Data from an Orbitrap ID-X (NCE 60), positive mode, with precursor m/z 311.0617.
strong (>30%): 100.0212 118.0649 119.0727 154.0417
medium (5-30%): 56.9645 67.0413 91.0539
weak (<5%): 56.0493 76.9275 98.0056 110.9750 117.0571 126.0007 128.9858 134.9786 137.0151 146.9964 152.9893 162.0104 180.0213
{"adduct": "[M+H]+", "formula": "C14H15ClN2O2S", "smiles": "COC(CNC(=O)Nc1cccs1)c1ccccc1Cl"}
